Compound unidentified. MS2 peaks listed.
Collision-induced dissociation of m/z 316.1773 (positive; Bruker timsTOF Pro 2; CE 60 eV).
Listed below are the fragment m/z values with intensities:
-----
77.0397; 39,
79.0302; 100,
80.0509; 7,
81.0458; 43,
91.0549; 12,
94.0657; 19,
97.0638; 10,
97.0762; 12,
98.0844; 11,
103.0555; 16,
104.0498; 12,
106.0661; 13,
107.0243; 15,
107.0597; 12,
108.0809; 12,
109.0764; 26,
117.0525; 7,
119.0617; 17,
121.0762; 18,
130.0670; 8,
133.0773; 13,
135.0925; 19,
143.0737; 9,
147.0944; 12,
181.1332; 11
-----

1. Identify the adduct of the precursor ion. [M+H]+
2. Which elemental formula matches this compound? C16H21N5O2
3. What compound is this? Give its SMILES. COC1CC(C(=O)NCc2cccc(-n3cncn3)c2)N(C)C1
4. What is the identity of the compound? (2S,4S)-4-methoxy-1-methyl-N-{[3-(1H-1,2,4-triazol-1-yl)phenyl]methyl}pyrrolidine-2-carboxamide
